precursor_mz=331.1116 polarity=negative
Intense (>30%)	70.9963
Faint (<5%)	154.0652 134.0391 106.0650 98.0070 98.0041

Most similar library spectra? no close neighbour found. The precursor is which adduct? [M-H]-. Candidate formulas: C15H22FO5P (0.0 ppm), C17H20N2O3S (-1.8 ppm), C10H26ClN4O2PS (-4.2 ppm), C9H21FN4O6S (+6.9 ppm); 72 CHNOPSFCl formulas within 10 ppm. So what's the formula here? C17H20N2O3S. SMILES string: Cc1ccc(C(=O)O)cc1NC(=O)Cc1csc(C(C)(C)C)n1. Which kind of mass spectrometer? Bruker timsTOF Pro 2. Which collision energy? 60 eV. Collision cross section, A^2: 179.9.
